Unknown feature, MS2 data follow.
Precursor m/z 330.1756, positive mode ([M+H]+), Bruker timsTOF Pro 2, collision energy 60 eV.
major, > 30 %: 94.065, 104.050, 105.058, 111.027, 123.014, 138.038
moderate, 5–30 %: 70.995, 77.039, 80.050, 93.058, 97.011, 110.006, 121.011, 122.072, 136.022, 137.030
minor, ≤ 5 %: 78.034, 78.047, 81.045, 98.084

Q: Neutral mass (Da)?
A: 329.1674
Q: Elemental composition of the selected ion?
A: C17H24N5S+
Q: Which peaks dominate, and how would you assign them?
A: 138.038 C7H8NS+, 123.014 C6H5NS+, 94.065 C6H8N+
Q: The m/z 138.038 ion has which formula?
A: C7H8NS+
Q: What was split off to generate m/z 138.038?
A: C10H16N4
Q: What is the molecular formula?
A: C17H23N5S
Q: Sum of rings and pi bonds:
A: 9
Q: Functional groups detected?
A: tertiary amine, pyrrolidine, thiazole, pyrimidine
Q: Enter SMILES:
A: CN(Cc1ncccn1)C1CCN(Cc2cnc(C3CC3)s2)C1
